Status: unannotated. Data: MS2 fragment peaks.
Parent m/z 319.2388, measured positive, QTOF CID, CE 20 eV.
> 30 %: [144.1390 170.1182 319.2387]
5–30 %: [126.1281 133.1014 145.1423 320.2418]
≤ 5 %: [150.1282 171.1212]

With [M+H]+ as the ion type, we get M = 319.2388 - 1.0073 = 318.2315.
Considering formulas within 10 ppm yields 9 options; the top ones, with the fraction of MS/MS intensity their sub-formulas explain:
C16H31FN2O3 -1.1 ppm, 76%
C19H30N2O2 +2.5 ppm, 81%
C16H34N2O2S -8.1 ppm, 78%
We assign C19H30N2O2, which fits the MS/MS peaks best (+2.5 ppm; RDBE = 6).
Observed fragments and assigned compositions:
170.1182 C9H16NO2+, loss of C10H15N
150.1282 C10H16N+, loss of C9H15NO2
144.1390 C8H18NO+, loss of C11H13NO
133.1014 C10H13+, loss of C9H18N2O2
126.1281 C8H16N+, loss of C11H15NO2
Everything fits CCC1(CO)CCN(C(=O)NCCc2c(C)cccc2C)CC1, a C19H30N2O2 molecule.
